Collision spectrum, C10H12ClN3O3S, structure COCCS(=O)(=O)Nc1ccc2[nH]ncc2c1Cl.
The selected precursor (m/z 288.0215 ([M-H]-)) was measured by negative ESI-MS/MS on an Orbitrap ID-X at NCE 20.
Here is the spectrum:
W [up to 5%]:
146.0355	165.0097	166.0173 [C7H5ClN3-]	228.9714
M [5 to 30%]:
123.0117 [C3H7O3S-]	255.9949 [C9H7ClN3O2S-]
S [over 30%]:
288.0211 [C10H11ClN3O3S-]
